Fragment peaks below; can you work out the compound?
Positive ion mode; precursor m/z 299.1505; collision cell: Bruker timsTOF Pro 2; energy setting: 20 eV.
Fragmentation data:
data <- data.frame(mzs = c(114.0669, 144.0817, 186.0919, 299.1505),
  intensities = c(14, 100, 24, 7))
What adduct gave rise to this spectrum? [M+H]+
Computed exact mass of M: 298.1430
Ion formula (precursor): C16H19N4O2+
Suggest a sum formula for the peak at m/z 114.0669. C4H8N3O+
What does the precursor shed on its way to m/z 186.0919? C4H7N3O
Empirical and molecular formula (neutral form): C16H18N4O2
Determine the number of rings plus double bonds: 10
Structure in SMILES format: Cc1cccc2c(CCC(=O)NC(C)c3ncon3)c[nH]c12
